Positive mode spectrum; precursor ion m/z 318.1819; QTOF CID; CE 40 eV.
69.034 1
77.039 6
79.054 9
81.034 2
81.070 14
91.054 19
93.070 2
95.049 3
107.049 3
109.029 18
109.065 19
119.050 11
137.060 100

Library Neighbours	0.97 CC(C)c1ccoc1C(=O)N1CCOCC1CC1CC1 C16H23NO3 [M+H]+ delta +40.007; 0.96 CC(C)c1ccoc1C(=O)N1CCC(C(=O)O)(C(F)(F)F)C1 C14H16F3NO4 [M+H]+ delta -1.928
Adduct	[M+H]+
Formula	C17H23N3O3
Precursor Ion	C17H24N3O3+
Smiles	CC(C)c1ccoc1C(=O)NC(c1nc(C2CC2)no1)C(C)C
